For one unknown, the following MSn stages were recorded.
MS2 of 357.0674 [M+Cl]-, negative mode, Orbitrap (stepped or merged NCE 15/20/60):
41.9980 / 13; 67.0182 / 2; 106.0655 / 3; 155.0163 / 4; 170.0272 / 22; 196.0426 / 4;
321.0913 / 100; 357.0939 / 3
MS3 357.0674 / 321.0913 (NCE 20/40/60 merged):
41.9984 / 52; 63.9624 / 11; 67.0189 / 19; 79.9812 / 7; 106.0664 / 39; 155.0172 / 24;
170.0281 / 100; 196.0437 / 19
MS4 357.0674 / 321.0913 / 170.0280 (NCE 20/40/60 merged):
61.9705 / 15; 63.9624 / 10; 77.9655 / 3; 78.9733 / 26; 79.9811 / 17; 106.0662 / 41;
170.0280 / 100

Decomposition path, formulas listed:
C15H18ClN2O4S-, minus ClH gives C15H17N2O4S-, minus C8H9NO2 gives C7H8NO2S-
Question: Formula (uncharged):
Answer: C15H18N2O4S
Question: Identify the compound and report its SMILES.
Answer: Cc1ccc(S(=O)(=O)NCCCNC(=O)c2ccco2)cc1
Question: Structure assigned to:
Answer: N-(3-{[(4-methylphenyl)sulfonyl]amino}propyl)-2-furamide
